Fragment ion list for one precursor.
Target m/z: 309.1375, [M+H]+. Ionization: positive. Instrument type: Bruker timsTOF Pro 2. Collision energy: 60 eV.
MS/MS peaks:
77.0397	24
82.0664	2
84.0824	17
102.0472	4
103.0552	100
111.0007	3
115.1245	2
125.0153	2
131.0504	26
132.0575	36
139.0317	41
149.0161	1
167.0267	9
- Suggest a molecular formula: C16H21ClN2O2
- Structure, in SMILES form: CNCC1CCN(C(=O)C2COc3ccc(Cl)cc3C2)C1
- Identify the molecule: {[1-(6-chloro-3,4-dihydro-2H-1-benzopyran-3-carbonyl)pyrrolidin-3-yl]methyl}(methyl)amine
